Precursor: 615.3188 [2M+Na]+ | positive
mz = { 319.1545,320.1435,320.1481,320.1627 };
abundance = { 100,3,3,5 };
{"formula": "C17H20N4O", "instrument": "Bruker timsTOF Pro 2", "collision_energy": "stepped 20/40/60 eV", "ccs": "245.6"}
